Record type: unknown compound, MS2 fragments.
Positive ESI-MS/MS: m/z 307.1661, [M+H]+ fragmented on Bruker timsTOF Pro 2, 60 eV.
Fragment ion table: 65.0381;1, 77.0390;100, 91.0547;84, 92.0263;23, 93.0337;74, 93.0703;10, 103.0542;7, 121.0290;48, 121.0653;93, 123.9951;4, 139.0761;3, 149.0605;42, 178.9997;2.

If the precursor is [M+H]+, then M = 307.1661 - 1.0073 = 306.1588 Da.
10 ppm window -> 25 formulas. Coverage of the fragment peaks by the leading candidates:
C16H22N2O4 +2.8 ppm, 97%
C9H19FN8O3 +7.9 ppm, 80%
C11H20F2N6O2 -9.0 ppm, 80%
Record: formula C16H22N2O4; mass accuracy +2.8 ppm; RDBE 7; chosen by fragment support.
Given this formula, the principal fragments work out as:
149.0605 C9H9O2+, loss of C7H14N2O2
121.0653 C8H9O+, loss of C8H14N2O3
121.0290 C7H5O2+, loss of C9H18N2O2
103.0542 C8H7+, loss of C8H16N2O4
93.0703 C7H9+, loss of C9H14N2O4
93.0337 C6H5O+, loss of C10H18N2O3
92.0263 C6H4O+, loss of C10H19N2O3
91.0547 C7H7+, loss of C9H16N2O4
77.0390 C6H5+, loss of C10H18N2O4; phenyl
Rough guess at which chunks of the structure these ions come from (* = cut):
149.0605 *C(=O)c1cccc(OCC)c1
121.0653 *c1cccc(OCC)c1
121.0290 *Oc1cccc(C(*)=O)c1
93.0337 *Oc1cccc(*)c1
Output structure CCOc1cccc(C(=O)N2CCOC(CNC(C)=O)C2)c1, formula C16H22N2O4.
Stereo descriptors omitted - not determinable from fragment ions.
